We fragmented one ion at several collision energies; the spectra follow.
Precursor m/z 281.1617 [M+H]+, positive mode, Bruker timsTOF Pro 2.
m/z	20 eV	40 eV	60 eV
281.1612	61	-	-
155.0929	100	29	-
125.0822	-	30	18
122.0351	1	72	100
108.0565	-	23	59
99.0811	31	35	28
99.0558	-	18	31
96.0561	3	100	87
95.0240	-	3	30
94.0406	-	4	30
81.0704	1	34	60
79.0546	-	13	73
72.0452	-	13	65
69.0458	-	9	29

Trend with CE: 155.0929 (C6H11N4O+) dominant early, 122.0351 (C5H4N3O+) dominant late.
1. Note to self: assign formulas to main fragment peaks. 155.0929 C6H11N4O+, 125.0822 C5H9N4+, 122.0351 C5H4N3O+, 108.0565 C5H6N3+, 99.0811 C6H11O+, 96.0561 C4H6N3+, 95.0240 C4H3N2O+, 94.0406 C4H4N3+
2. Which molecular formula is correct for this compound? C13H20N4O3
3. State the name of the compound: 2-methyl-N-{1-[(methylcarbamoyl)methyl]-1H-pyrazol-4-yl}oxane-3-carboxamide
4. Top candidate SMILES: CNC(=O)Cn1cc(NC(=O)C2CCCOC2C)cn1
